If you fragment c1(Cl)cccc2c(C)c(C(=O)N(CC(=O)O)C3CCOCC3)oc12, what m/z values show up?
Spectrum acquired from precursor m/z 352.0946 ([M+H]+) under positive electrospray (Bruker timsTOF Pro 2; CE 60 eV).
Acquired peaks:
101.040 29 C8H5+
102.047 33 C8H6+
114.048 2 C9H6+
137.016 55 C8H6Cl+
149.016 12 C9H6Cl+
165.011 13 C9H6ClO+
193.006 100 C10H6ClO2+
CCS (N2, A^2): 176.9
